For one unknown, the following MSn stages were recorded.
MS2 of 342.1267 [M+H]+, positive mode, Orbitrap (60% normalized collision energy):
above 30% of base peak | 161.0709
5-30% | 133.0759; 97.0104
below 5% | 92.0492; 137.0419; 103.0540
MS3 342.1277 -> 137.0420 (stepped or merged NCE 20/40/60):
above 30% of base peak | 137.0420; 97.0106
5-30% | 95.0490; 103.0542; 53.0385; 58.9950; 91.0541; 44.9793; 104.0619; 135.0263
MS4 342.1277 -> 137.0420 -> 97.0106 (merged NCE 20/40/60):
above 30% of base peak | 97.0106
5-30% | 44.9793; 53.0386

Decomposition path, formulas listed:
C18H20N3O2S+ -(C10H11N3O2)-> C8H9S+ -(C3H4)-> C5H5S+
Q: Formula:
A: C18H19N3O2S
Q: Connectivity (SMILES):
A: Cn1c(=O)n(CC(=O)N2CCCC2c2ccsc2)c2ccccc21
